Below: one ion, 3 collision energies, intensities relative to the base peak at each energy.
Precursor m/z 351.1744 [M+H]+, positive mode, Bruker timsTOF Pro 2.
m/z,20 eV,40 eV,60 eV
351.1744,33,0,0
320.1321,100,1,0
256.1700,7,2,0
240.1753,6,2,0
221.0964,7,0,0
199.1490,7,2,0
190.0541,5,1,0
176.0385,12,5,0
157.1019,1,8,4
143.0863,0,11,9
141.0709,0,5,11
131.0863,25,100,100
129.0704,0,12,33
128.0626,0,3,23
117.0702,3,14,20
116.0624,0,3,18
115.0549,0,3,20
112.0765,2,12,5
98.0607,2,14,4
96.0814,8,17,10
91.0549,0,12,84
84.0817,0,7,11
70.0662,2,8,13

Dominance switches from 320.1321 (C17H22NO3S+) to 131.0863 (C10H11+) across the collision energy range.
Fragments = 320.1321 C17H22NO3S+, 176.0385 C6H10NO3S+, 143.0863 C11H11+, 141.0709 C11H9+, 131.0863 C10H11+, 129.0704 C10H9+, 128.0626 C10H8+, 117.0702 C9H9+
Formula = C18H26N2O3S
Smiles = CNS(=O)(=O)CC(=O)N1CCCC1CC1CCCc2ccccc21
